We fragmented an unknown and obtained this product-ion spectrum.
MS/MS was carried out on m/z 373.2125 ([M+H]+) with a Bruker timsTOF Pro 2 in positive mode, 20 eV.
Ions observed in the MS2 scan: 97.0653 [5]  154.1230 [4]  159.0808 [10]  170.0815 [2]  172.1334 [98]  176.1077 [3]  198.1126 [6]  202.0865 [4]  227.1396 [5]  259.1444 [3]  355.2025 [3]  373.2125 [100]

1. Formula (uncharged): C21H28N2O4
2. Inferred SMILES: Cc1oc2ccccc2c1CCNC(=O)N1CC(C)OC2(CCOCC2)C1
